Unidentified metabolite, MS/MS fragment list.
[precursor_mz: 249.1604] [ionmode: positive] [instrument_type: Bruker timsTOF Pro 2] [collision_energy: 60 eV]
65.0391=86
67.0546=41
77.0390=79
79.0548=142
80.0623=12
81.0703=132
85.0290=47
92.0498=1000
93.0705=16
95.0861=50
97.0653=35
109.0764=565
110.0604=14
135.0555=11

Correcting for [M+H]+, the parent compound comes out at 249.1604 - 1.0073 = 248.1531 Da.
Mass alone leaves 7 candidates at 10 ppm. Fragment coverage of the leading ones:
C7H20N8S -0.2 ppm, 49%
C14H20N2O2 +2.6 ppm, 100%
C12H25O3P -4.1 ppm, 40%
C7H17FN8O +8.8 ppm, 51%
Fragment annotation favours C14H20N2O2, with a +2.6 ppm error and RDBE of 6.
Taking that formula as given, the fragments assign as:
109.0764 C6H9N2+, loss of C8H12O2
95.0861 C7H11+, loss of C7H10N2O2
92.0498 C6H6N+, loss of C8H15NO2
85.0290 C4H5O2+, loss of C10H16N2
81.0703 C6H9+, loss of C8H12N2O2
79.0548 C6H7+, loss of C8H14N2O2
77.0390 C6H5+, loss of C8H16N2O2
67.0546 C5H7+, loss of C9H14N2O2
65.0391 C5H5+, loss of C9H16N2O2
Fragment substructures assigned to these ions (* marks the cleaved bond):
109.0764 *Nc1cc(C)ccn1
92.0498 *c1cc(C)ccn1
The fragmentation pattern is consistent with Cc1ccnc(NC(=O)CCC2CCCCO2)c1, formula C14H20N2O2.
